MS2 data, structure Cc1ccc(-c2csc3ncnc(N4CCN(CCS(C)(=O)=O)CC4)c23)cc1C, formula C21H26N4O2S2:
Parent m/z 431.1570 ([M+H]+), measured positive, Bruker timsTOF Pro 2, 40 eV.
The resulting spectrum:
Big peaks, over 30% at m/z 282.107.
Mid-size peaks, 5 to 30% at m/z 268.090 / 284.105 / 308.121 / 431.157.
Small peaks, up to 5% at m/z 150.059 / 176.075 / 241.081 / 256.090 / 280.091 / 323.133 / 337.149.
